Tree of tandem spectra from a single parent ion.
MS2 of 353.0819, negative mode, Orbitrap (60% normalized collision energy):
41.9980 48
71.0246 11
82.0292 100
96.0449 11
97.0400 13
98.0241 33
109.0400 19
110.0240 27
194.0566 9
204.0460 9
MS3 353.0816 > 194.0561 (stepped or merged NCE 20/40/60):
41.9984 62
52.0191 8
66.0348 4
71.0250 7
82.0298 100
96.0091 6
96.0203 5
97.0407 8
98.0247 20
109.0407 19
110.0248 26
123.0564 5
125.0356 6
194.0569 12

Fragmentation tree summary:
C15H15ClFN4O3- -(C7H7ClFN)-> C8H8N3O3-
ADDUCT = [M+Cl]-
FORMULA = C15H15FN4O3
SMILES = Cc1noc(CNC(=O)C2CC(=O)N(c3ccc(F)cc3)C2)n1
